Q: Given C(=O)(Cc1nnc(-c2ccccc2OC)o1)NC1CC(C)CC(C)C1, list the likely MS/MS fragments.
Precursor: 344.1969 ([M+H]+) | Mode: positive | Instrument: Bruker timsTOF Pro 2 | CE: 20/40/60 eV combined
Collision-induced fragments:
ABUNDANT (above 30% of base peak): m/z 344.198 [C19H26N3O3+] 135.045
LESS ABUNDANT (5-30%): m/z 234.088 [C11H12N3O3+] 217.061 [C11H9N2O3+] 77.039 [C6H5+] 105.034 [C7H5O+] 191.082 [C10H11N2O2+]
LOW ABUNDANCE (below 5%): m/z 133.053 69.070 [C5H9+] 146.060 92.026 [C4H2N3+] 189.066 [C10H9N2O2+] 148.076 175.052 [C9H7N2O2+] 79.054 [C6H7+]
